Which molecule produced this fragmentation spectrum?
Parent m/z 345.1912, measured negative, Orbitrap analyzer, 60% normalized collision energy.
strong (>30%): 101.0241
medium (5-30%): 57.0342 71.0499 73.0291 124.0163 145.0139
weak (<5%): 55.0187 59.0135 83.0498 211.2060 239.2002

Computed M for [M-H]-: 345.1912 + 1.0073 = 346.1985
5 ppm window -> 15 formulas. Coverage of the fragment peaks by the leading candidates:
C17H30O7 -2.0 ppm, 100%
C18H31FO3S +2.0 ppm, 94%
C13H26F4N4O2 -2.1 ppm, 35%
C12H27N8O2P -2.8 ppm, 33%
C14H30F3N2O2P -3.5 ppm, 35%
Second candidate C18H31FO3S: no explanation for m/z 145.0139. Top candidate C17H30O7: C5H5O5-.
C17H30O7 was retained as the molecular formula: -2.0 ppm, RDBE 3, best fragment agreement.
Can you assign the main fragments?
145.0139 C5H5O5-, loss of C12H24O2
124.0163 C6H4O3-, loss of C11H25O4
101.0241 C4H5O3-, loss of C13H24O4
73.0291 C3H5O2-, loss of C14H24O5
71.0499 C4H7O-, loss of C13H22O6
59.0135 C2H3O2-, loss of C15H26O5; acetate or sugar cross-ring ion
57.0342 C3H5O-, loss of C14H24O6
Substructures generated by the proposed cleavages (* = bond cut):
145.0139 *C(O)(CCC(=O)O)C(=O)O
73.0291 *CCC(=O)O
59.0135 *CC(=O)O
57.0342 *CCC(*)=O
On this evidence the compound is (3S,4S)-3-hydroxytetradecane-1,3,4-tricarboxylic acid (C17H30O7), SMILES CCCCCCCCCCC(C(=O)O)C(O)(CCC(=O)O)C(=O)O.
